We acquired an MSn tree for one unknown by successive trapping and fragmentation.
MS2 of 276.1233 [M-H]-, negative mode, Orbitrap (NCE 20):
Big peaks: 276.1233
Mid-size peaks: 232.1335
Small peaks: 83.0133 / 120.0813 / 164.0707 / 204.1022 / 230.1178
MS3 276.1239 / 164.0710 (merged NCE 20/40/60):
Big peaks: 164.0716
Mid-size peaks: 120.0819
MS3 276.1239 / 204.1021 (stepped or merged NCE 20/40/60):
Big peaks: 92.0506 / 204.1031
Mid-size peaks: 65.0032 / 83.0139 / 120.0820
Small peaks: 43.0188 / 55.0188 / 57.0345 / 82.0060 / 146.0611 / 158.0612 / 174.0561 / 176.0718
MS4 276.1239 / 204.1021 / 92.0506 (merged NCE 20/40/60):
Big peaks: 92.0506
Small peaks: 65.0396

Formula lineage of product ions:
C15H18NO4-, minus C6H8O2 gives C9H10NO2-
C15H18NO4-, minus C3H4O2 gives C12H14NO2-, minus C6H8O2 gives C6H6N-
FORMULA: C15H19NO4
SMILES: CCOC1CC1C(=O)Nc1ccc(CCC(=O)O)cc1
